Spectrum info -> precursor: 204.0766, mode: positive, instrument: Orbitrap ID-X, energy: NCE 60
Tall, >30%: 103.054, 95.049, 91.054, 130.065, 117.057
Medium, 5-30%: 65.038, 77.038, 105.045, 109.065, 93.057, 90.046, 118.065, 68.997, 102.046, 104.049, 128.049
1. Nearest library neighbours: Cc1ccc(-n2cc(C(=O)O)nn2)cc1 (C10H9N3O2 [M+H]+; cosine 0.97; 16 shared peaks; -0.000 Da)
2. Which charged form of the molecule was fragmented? [M+H]+
3. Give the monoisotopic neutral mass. 203.0695
4. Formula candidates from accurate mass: C10H9N3O2 (-0.8 ppm), C7H13ClF3N (+2.3 ppm), C5H10ClN7 (+3.5 ppm)
5. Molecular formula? C10H9N3O2
6. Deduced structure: Cc1cccc(-n2cc(C(=O)O)nn2)c1
